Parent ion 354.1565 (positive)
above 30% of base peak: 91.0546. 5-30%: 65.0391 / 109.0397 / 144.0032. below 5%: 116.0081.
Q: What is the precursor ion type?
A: [M+H]+
Q: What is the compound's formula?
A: C18H19N5O3
Q: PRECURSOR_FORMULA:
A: C18H20N5O3+
Q: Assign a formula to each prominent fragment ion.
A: 109.0397 C5H5N2O+, 91.0546 C7H7+
Q: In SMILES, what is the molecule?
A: c1nn(Cc2ccccc2)c(C)c1C(=O)N1CCOCC1c1ncon1
Q: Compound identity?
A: 4-(1-benzyl-5-methyl-1H-pyrazole-4-carbonyl)-3-(1,2,4-oxadiazol-3-yl)morpholine
Q: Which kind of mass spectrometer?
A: Bruker timsTOF Pro 2
Q: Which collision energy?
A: 60 eV
Q: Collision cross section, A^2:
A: 186.3
